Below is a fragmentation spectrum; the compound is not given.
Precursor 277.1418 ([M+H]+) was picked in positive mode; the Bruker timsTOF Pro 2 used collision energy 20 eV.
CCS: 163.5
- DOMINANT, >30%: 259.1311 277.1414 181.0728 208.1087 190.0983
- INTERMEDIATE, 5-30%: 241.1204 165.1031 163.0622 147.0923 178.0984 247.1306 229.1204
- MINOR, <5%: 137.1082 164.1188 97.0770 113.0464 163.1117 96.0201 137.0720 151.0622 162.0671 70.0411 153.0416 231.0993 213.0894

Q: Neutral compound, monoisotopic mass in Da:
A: 276.1335
Q: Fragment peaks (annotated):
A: 259.1311 C12H15N6O+; 241.1204 C12H13N6+; 208.1087 C10H14N3O2+; 190.0983 C10H12N3O+; 181.0728 C7H9N4O2+; 165.1031 C9H13N2O+; 163.0622 C7H7N4O+; 147.0923 C9H11N2+
Q: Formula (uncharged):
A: C12H16N6O2
Q: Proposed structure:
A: CCn1nccc1C1OCCC1NC(=O)c1nc[nH]n1
Q: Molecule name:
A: N-[(2S,3S)-2-(1-ethyl-1H-pyrazol-5-yl)oxolan-3-yl]-1H-1,2,4-triazole-3-carboxamide
